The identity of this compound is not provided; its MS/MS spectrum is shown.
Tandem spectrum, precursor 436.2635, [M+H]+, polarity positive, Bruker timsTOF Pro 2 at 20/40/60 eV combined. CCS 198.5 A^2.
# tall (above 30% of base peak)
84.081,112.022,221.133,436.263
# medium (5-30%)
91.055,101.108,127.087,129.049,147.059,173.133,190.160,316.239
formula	C23H37N3O3S
smiles	CC(C)(C)S(=O)(=O)N1CCC(NC(=O)NCC2(c3ccccc3)CCCCC2)CC1
